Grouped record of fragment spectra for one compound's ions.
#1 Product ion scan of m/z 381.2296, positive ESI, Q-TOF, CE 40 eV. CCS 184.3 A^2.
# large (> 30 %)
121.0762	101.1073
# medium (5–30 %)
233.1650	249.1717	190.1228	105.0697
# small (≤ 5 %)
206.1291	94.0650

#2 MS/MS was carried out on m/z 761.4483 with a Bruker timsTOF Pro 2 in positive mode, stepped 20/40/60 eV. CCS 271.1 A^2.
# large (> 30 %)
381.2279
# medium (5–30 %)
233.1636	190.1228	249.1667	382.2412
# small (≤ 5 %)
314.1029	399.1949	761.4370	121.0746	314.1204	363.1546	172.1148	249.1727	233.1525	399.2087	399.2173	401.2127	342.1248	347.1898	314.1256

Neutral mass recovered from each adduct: 380.2223 from 381.2296 as [M+H]+, 380.2205 from 761.4483 as [2M+H]+.
Give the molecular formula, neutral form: C22H28N4O2
Annotate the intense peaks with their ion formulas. from the [2M+H]+ precursor, 381.2279 C22H29N4O2+; 233.1636 C14H21N2O+; 190.1228 C12H16NO+; 121.0746 C7H9N2+
Elucidated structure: C1Cc2[nH]ncc2C(C(=O)N2CCCN(C(=O)CCc3ccccc3)CC2)C1
